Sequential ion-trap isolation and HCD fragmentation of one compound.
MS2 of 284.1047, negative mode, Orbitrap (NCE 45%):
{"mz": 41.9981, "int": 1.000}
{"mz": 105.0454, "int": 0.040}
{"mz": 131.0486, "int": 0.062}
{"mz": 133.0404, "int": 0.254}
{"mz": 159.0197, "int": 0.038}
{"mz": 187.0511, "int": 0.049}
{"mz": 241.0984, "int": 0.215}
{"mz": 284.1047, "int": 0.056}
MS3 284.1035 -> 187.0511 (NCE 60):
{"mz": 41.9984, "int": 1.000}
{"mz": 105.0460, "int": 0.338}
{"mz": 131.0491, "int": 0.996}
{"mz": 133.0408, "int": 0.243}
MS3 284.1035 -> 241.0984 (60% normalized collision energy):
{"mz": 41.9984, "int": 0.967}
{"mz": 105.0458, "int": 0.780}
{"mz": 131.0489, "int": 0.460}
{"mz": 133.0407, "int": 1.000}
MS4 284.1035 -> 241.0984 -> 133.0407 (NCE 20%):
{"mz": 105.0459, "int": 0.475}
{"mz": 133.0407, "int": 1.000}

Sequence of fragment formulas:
C15H14N3O3- -(CHNO)-> C14H13N2O2- -(C7H8O)-> C7H5N2O-
{"adduct": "[M-H]-", "formula": "C15H15N3O3", "smiles": "O=C(Nc1ccc(-c2noc(=O)[nH]2)cc1)C1CC=CCC1"}
